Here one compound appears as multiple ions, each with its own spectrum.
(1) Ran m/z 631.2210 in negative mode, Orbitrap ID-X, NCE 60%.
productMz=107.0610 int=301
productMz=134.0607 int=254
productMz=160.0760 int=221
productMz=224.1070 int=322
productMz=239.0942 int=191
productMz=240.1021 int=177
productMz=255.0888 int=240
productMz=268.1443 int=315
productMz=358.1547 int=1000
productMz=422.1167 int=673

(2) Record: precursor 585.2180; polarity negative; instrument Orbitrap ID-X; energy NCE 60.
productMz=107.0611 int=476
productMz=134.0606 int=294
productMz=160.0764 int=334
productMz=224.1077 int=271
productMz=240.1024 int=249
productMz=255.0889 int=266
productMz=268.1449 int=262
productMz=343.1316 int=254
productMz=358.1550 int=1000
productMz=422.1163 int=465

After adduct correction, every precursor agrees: 586.2228 from 631.2210 as [M+HCOO]-; 586.2253 from 585.2180 as [M-H]-.
1. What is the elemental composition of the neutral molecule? C32H34N4O5S
2. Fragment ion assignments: from the [M-H]- precursor, 268.1449 C16H18N3O-, 160.0764 C10H10NO-, 134.0606 C8H8NO-, 107.0611 C6H7N2-
3. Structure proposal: COc1ccc(-c2cccc(C(=O)N(C)C)c2)cc1S(=O)(=O)Nc1cccc(NCCNC(=O)c2cccc(C)c2)c1
4. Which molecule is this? Orexin 2 Receptor Agonist
